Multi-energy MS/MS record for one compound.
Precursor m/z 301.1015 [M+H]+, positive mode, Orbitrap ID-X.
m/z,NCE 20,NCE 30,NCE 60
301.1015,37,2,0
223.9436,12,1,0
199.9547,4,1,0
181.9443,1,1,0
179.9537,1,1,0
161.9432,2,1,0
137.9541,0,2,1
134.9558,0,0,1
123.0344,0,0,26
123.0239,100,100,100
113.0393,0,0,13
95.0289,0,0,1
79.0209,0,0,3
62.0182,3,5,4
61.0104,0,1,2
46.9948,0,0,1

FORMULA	C13H17FN2O3S
SMILES	CCS(=O)(=O)NC1CCN(C(=O)c2ccc(F)cc2)C1
NAME	N-[1-(4-FLUOROBENZOYL)PYRROLIDIN-3-YL]ETHANE-1-SULFONAMIDE
